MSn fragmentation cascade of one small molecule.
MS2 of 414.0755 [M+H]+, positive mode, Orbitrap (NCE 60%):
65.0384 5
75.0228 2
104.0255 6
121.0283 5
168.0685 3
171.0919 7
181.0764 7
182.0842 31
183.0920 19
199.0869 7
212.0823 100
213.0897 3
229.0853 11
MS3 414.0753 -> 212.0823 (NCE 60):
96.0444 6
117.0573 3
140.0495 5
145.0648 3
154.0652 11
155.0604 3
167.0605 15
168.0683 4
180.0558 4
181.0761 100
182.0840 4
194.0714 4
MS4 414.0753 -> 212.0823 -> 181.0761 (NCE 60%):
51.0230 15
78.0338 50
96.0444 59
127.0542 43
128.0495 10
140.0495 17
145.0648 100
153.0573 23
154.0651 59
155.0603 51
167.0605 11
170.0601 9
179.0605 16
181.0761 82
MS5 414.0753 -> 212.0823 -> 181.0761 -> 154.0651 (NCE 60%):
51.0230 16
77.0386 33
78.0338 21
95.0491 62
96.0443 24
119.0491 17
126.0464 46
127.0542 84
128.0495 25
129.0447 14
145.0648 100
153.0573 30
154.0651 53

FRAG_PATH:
C19H16N3O6S+ -(C7H6O5S)-> C12H10N3O+ -(HNO)-> C12H9N2+ -(CHN)-> C11H8N+
{"formula": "C19H15N3O6S", "smiles": "Cc1cc([N+](=O)[O-])c(NS(=O)(=O)c2cccc(C(=O)O)c2)cc1-c1cccnc1", "name": "Alofanib"}
